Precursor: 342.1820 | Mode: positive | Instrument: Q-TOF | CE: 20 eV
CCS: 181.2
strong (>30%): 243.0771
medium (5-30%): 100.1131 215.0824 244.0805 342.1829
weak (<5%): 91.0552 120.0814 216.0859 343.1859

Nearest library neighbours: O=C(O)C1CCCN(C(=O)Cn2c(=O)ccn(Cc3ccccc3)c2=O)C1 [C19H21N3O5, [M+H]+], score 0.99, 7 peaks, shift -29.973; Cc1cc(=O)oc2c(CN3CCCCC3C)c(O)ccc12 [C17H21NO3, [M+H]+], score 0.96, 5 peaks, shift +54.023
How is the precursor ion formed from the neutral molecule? [M+H]+
Theoretical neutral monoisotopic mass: 341.1739
Suggest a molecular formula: C19H23N3O3
Major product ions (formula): 243.0771 C13H11N2O3+; 215.0824 C12H11N2O2+; 100.1131 C6H14N+; 91.0552 C7H7+
How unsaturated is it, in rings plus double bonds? 10
Structure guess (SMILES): CC1CCN(C(=O)Cn2c(=O)ccn(Cc3ccccc3)c2=O)CC1
Can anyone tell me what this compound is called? 1-benzyl-3-[2-(4-methylpiperidin-1-yl)-2-oxoethyl]-1,2,3,4-tetrahydropyrimidine-2,4-dione
